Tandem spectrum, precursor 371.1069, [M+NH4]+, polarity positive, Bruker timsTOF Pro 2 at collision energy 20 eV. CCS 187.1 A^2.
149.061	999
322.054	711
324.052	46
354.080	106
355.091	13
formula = C19H15NO4S
rdbe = 13
smiles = c12c3cccc1cccc2S(=O)(=O)N3Cc1cccc(C(=O)OC)c1
